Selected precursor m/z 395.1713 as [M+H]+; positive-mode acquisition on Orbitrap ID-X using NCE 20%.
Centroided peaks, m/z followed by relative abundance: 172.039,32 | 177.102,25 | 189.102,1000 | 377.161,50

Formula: C21H22N4O4
Groups: amide, alcohol, benzene ring, piperidine, pyrazole
Smiles: Cn1cc2c(n1)C(O)CC1(CCN(C(=O)c3ccc(-c4cnco4)cc3)CC1)O2
